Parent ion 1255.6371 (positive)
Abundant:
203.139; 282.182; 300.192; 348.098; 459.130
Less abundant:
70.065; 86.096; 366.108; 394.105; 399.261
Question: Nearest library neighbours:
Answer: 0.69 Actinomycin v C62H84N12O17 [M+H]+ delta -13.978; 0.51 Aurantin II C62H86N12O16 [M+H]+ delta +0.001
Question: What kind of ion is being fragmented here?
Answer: [M+H]+
Question: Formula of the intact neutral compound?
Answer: C62H86N12O16
Question: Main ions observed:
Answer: 70.065 C4H8N+
Question: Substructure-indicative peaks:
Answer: 70.065 = pyrrolinium (proline/pyrrolidine immonium)
Question: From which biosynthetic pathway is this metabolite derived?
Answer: Amino acids and Peptides; Oligopeptides
Question: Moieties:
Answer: lactone; amide; lactam; aniline nitrogen; benzene ring; pyrrolidine
Question: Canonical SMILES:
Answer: Cc1c2oc3c(C)ccc(C(=O)NC4C(=O)NC(C(C)C)C(=O)N5CCCC5C(=O)N(C)CC(=O)N(C)C(C(C)C)C(=O)OC4C)c3nc-2c(C(=O)NC2C(=O)NC(C(C)C)C(=O)N3CCCC3C(=O)N(C)CC(=O)N(C)C(C(C)C)C(=O)OC2C)c(N)c1=O
Question: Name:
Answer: Actinomycin D
Question: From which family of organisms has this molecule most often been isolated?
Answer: Streptomycetaceae
Question: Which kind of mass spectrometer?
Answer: Orbitrap ID-X
Question: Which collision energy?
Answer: merged NCE 20/30/60
